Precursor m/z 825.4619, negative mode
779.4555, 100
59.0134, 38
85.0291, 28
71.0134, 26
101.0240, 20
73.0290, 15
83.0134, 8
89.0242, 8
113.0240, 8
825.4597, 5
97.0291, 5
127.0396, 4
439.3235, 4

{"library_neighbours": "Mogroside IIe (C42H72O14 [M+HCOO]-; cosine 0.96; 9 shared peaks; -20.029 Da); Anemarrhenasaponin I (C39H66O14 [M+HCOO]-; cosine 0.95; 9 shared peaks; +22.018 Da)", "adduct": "[M+HCOO]-", "formula": "C42H68O13", "fragments": "779.4555 C42H67O13-, 85.0291 C4H5O2-, 59.0134 C2H3O2-", "diagnostic_ions": "113.0240 = hexuronic-acid or hexose ring fragment, 59.0134 = acetate or sugar cross-ring ion", "np_class": "Terpenoids > Triterpenoids > Oleanane triterpenoids", "smiles": "CC1OC(OC2CCC3(C)C(CCC4(C)C3C=CC35OCC6(CCC(C)(C)CC63)C(O)CC45C)C2(C)CO)C(O)C(OC2OC(CO)C(O)C(O)C2O)C1O", "main_genus": "Bupleurum", "instrument": "Orbitrap ID-X", "collision_energy": "merged NCE 15/20/60"}
